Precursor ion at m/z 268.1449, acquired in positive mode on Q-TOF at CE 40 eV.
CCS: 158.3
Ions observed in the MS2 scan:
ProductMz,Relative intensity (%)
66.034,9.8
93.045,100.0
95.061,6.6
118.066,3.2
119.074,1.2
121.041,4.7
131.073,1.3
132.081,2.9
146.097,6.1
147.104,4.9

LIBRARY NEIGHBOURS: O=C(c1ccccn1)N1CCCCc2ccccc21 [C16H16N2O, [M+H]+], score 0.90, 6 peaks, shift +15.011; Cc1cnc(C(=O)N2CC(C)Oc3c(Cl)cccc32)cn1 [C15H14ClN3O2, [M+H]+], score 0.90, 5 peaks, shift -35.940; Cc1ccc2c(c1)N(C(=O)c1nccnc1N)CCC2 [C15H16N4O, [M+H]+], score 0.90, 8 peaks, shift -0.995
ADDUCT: [M+H]+
FORMULA: C16H17N3O
SMILES: Cc1cnc(C(=O)N2CCCCc3ccccc32)cn1
